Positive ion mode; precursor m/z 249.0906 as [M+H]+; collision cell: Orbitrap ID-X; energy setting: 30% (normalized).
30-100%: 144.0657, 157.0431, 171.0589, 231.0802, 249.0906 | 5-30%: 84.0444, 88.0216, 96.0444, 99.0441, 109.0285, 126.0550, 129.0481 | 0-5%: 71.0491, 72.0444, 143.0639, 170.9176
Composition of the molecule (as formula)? C9H16N2O4S
Connectivity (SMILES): C1(O)C(CO)OC2SC(NCC)=NC2C1O
